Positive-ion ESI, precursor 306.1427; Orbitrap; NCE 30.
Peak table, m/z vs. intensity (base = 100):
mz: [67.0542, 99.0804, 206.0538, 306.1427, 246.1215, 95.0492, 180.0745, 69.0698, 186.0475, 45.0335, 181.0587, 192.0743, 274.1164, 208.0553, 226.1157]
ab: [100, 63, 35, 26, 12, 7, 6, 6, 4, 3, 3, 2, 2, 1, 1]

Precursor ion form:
[M+H]+
What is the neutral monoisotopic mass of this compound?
305.1351
Formulas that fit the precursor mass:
C14H22F2NO2P (-0.7 ppm), C13H18F3N3O2 (+1.0 ppm), C18H21ClFN (+2.5 ppm), C16H20FN3S (-2.5 ppm), C11H23N5OS2 (+3.3 ppm); 14 CHNOPSFCl formulas within 5 ppm
Formula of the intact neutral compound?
C13H18F3N3O2
Peak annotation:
246.1215 C11H15F3N3+, 206.0538 C7H7F3N3O+, 99.0804 C6H11O+, 95.0492 C6H7O+, 67.0542 C5H7+
Structural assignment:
COCC1(C(=O)Nc2c(C)c(C(F)(F)F)nn2C)CCC1
